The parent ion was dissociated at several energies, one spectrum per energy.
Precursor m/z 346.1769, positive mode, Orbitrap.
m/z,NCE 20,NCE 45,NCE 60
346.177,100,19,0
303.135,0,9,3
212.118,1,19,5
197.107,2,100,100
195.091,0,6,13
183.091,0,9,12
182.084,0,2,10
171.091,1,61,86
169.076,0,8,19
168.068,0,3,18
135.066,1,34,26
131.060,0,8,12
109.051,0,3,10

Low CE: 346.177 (C19H20N7+) most intense. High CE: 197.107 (C13H13N2+) most intense.
ADDUCT	[M+H]+
FRAGMENTS	212.118 C13H14N3+, 197.107 C13H13N2+, 195.091 C13H11N2+, 183.091 C12H11N2+, 182.084 C12H10N2+, 171.091 C11H11N2+, 169.076 C11H9N2+, 168.068 C11H8N2+
FORMULA	C19H19N7
SMILES	Cc1nnc2c(N3CCC(c4ccc5cccnc5n4)CC3)nccn12
